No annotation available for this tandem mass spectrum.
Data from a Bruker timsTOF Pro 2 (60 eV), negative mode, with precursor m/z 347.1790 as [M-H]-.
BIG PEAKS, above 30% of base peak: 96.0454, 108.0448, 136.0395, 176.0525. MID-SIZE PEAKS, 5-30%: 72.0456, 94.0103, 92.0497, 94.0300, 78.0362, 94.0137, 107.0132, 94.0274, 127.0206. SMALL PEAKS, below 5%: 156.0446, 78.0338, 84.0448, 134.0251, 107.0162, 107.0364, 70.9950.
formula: C16H26F2N2O4
smiles: CNC(=O)CC1(O)CCCN(C(=O)C(F)(F)C2(O)CCCCC2)C1
